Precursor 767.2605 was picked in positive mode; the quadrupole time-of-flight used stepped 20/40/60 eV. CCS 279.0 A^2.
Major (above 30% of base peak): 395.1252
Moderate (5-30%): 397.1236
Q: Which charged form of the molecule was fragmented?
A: [2M+Na]+
Q: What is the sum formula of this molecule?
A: C19H21ClN4O2
